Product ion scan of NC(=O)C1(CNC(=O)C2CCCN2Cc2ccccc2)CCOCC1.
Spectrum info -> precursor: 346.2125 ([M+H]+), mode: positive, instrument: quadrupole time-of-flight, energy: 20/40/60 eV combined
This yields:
91.055/1.00
160.113/0.74
329.186/0.12
346.213/0.66
